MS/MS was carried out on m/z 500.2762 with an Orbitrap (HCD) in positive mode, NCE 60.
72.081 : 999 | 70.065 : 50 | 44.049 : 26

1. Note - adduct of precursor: [M+H]+
2. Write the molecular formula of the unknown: C28H33N7O2
3. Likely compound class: N-alkylindoles
4. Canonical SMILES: C=CC(=O)Nc1cc(Nc2nccc(-c3cn(C)c4ccccc34)n2)c(OC)cc1N(C)CCN(C)C
5. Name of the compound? osimertinib
